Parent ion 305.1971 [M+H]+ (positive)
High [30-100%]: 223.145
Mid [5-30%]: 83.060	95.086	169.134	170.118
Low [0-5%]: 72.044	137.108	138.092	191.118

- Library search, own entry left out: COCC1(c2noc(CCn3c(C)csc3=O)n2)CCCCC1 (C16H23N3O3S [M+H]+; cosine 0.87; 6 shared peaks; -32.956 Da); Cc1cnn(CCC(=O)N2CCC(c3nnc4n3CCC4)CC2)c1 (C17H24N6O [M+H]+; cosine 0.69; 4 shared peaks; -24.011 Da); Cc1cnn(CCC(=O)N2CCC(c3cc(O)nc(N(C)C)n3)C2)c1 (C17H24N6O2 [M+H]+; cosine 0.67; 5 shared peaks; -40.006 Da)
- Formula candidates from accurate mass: C16H24N4O2 (-0.3 ppm), C16H32OS2 (+1.2 ppm), C15H28O6 (+4.1 ppm); 8 CHNOPSFCl formulas within 5 ppm
- Identify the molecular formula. C16H24N4O2
- Major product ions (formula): 223.145 C12H19N2O2+; 169.134 C9H17N2O+; 95.086 C7H11+
- Structural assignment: C1CCC(COC)(c2noc(CCn3cc(C)cn3)n2)CC1
- MS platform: Orbitrap ID-X
- CE: 20% (normalized)
